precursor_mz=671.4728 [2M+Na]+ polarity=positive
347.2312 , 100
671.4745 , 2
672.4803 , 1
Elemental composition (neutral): C18H32N2O3. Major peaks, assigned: 347.2312 C18H32N2NaO3+. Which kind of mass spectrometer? Bruker timsTOF Pro 2. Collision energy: 20 eV. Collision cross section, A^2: 282.3.
